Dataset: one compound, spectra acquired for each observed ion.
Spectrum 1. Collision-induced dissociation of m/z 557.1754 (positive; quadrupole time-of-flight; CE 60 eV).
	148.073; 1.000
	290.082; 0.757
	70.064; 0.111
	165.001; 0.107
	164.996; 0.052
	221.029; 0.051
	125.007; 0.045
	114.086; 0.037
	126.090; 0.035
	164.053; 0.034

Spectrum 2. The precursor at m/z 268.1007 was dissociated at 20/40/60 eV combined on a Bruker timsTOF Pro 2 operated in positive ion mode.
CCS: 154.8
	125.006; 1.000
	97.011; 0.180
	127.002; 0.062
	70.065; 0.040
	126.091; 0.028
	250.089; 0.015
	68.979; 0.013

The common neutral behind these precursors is 267.0931 from 557.1754 as [2M+Na]+, 267.0934 from 268.1007 as [M+H]+.
Which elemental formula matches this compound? C13H17NO3S. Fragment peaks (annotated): from the [2M+Na]+ precursor, 290.082 C13H17NNaO3S+, 148.073 C7H11NNaO+, 126.090 C7H12NO+, 125.007 C6H5OS+, 70.064 C4H8N+. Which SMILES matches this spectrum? C(=O)(O)C(C)CN(C(=O)c1cscc1C)C1CC1. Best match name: 3-[N-cyclopropyl-1-(4-methylthiophen-3-yl)formamido]-2-methylpropanoic acid.
